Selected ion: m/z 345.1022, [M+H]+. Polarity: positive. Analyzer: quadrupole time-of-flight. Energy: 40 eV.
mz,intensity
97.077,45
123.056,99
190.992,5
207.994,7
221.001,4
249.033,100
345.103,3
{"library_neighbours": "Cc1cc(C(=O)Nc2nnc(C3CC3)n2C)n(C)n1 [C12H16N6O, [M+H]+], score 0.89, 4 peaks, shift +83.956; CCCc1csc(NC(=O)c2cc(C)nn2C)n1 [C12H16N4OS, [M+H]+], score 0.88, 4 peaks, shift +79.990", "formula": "C16H16N4O3S", "precursor_ion": "C16H17N4O3S+", "fragments": "249.033 C11H9N2O3S+; 221.001 C9H5N2O3S+; 190.992 C8H3N2O2S+; 123.056 C6H7N2O+; 97.077 C5H9N2+", "rdbe": "11", "smiles": "Cc1cc(C(=O)Nc2nc3cc4c(cc3s2)OCCCO4)n(C)n1"}
